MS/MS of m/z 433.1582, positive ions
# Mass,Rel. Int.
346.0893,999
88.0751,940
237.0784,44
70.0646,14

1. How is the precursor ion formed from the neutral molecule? [M+H]+
2. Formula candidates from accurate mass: C25H24N2O3S (+0.4 ppm), C20H25ClN6OS (+2.3 ppm), C16H33ClN2O5S2 (-2.4 ppm), C19H27Cl2FN4O2 (+3.3 ppm); 106 CHNOPSFCl formulas within 5 ppm
3. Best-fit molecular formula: C25H24N2O3S
4. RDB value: 15
5. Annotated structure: O=C(Nc1ccccc1C(=O)N1CCOCC1)c1ccc(CSc2ccccc2)cc1
6. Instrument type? Orbitrap ID-X
7. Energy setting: NCE 20%
